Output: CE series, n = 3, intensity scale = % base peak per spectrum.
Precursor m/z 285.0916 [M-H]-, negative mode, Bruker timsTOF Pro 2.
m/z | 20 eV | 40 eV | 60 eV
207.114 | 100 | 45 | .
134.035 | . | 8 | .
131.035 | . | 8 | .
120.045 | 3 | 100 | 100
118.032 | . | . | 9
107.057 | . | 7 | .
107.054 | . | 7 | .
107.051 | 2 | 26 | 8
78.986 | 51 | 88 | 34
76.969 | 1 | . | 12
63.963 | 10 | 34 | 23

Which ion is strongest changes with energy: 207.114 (C11H15N2O2-) at the low end, 120.045 (C7H6NO-) at the high end.
1. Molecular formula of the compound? C12H18N2O4S
2. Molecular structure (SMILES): COc1ccc(CNC(=O)CN(C)S(C)(=O)=O)cc1
